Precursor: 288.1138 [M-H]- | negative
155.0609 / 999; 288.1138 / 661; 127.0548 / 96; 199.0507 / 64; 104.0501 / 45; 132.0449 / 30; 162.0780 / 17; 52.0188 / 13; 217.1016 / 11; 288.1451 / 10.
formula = C18H15N3O
precursor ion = C18H14N3O-
rdbe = 13
smiles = c1(-c2cc(C(=O)NCc3ccccc3)cnn2)ccccc1
instrument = Orbitrap ID-X
collision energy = 20% (normalized)
